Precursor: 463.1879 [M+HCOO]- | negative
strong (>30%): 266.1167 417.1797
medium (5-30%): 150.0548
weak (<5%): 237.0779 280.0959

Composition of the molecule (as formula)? C25H26N2O4. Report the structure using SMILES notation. CCOc1ccc(NC(=O)C(Cc2ccccc2)NC(=O)c2ccc(OC)cc2)cc1. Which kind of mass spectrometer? Orbitrap ID-X. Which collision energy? NCE 20%.
